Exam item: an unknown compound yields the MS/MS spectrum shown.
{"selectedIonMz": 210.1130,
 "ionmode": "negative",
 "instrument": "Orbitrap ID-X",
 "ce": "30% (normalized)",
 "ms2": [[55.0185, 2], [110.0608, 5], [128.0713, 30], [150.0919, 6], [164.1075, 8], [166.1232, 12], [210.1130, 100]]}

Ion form [M-H]-; neutral M computed as 210.1130 + 1.0073 = 211.1203.
Within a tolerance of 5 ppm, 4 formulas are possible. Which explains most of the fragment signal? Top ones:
C6H18ClN5O +1.4 ppm, 0%
C5H18N5O2P +2.2 ppm, 20%
C11H17NO3 -2.7 ppm, 100%
C11H17NO3 is favoured by the fragmentation data (-2.7 ppm; RDBE 4).
What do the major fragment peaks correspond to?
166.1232 C10H16NO-, loss of carbon dioxide (CO2)
164.1075 C10H14NO-, loss of formic acid (or H2O + CO) (CH2O2)
150.0919 C9H12NO-, loss of C2H4O2
128.0713 C6H10NO2-, loss of C5H6O
110.0608 C6H8NO-, loss of C5H8O2
Cleaved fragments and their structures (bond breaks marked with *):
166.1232 *C1CCCCN1C(=O)C1CC1C
164.1075 *C1CCCCN1C(=O)C1CC1C
150.0919 *C1CC1C(=O)N1CCCCC1*
128.0713 *N1CCCCC1C(=O)O
Structure: CC1CC1C(=O)N1CCCCC1C(=O)O (C11H17NO3).
